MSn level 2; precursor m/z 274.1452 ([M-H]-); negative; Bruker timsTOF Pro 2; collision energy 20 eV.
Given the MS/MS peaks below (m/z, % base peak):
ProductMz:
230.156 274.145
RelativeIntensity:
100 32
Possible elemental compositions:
C16H21NO3 (+1.2 ppm), C13H22FNO4 (-2.9 ppm), C10H22N5O2P (+5.0 ppm); 9 CHNOPSFCl formulas within 10 ppm
Based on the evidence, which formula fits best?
C16H21NO3
Fragmentation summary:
230.156 C15H20NO-
Which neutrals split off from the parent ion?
CO2 (carbon dioxide) to 230.156
Q: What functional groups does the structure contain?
carboxylic acid; amide; benzene ring
What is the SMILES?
CC(C)(C)CC(=O)N1CCCc2c(C(=O)O)cccc21
